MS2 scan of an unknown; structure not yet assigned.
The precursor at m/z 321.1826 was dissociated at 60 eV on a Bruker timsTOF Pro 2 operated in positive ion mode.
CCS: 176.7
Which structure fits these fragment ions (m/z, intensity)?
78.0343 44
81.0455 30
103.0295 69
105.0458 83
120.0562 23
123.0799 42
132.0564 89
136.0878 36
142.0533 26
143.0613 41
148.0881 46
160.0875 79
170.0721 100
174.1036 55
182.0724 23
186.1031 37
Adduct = [M+H]+
Fragments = 170.0721 C10H8N3+; 132.0564 C7H6N3+; 105.0458 C6H5N2+
Formula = C18H20N6
Groups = aniline nitrogen, nitrile, pyridine, pyrrolidine
Name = 2-[(3R,4R)-3-cyclopropyl-4-(3-cyclopropyl-1H-1,2,4-triazol-5-yl)pyrrolidin-1-yl]pyridine-3-carbonitrile
Smiles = N#Cc1cccnc1N1CC(c2nc(C3CC3)n[nH]2)C(C2CC2)C1
